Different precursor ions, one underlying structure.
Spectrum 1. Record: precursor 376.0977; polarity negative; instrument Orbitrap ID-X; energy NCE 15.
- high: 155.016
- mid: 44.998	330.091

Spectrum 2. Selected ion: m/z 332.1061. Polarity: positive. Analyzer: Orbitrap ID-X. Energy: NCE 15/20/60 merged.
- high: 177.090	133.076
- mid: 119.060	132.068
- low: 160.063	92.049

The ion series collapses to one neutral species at 331.0995 from 376.0977 as [M+HCOO]-; 331.0988 from 332.1061 as [M+H]+.
State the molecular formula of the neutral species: C16H17N3O3S. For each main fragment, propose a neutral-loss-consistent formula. from the [M+H]+ precursor, 177.090 C9H11N3O+, 160.063 C9H8N2O+, 133.076 C8H9N2+, 132.068 C8H8N2+, 119.060 C7H7N2+. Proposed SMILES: Cc1ccc(S(=O)(=O)N2c3ccccc3NCC2C(N)=O)cc1.
